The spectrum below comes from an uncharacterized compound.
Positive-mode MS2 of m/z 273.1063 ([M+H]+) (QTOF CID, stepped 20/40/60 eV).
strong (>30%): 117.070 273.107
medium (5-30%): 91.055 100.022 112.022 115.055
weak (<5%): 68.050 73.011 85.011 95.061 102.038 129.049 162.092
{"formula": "C15H16N2OS", "groups": "amide, benzene ring, thiazole", "smiles": "c1nc(C)c(CNC(=O)C2CCc3ccccc32)s1"}
